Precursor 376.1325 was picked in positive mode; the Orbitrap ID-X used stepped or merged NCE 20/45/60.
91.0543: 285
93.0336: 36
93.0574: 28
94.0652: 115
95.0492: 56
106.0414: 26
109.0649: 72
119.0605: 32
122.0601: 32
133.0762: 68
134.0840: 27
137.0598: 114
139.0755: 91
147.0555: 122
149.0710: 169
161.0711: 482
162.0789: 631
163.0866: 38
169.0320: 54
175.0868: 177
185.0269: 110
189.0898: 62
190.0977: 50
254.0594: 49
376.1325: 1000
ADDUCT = [M+H]+
FORMULA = C18H21N3O4S
FRAGMENTS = 185.0269 C8H9O3S+; 175.0868 C10H11N2O+; 162.0789 C9H10N2O+; 161.0711 C9H9N2O+; 149.0710 C8H9N2O+; 147.0555 C8H7N2O+; 94.0652 C6H8N+; 91.0543 C7H7+
SMILES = COc1ccc(S(=O)(=O)NCCc2nc(-c3ccco3)cn2C)c(C)c1
